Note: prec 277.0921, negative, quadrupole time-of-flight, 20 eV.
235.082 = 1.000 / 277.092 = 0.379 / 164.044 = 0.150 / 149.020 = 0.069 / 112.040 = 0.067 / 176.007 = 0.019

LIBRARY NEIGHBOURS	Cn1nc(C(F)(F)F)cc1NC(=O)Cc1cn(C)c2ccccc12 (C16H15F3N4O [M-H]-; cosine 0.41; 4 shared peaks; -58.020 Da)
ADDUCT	[M-H]-
CANDIDATE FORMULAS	C10H13F3N4O2 (+1.1 ppm), C14H21Cl2F (-3.8 ppm), C16H11FN4 (+9.4 ppm); 25 CHNOPSFCl formulas within 10 ppm
FORMULA	C10H13F3N4O2
RDBE	5
NAME	2-acetamido-N-[1-methyl-5-(trifluoromethyl)-1H-pyrazol-3-yl]propanamide
SMILES	CC(=O)NC(C)C(=O)Nc1cc(C(F)(F)F)n(C)n1
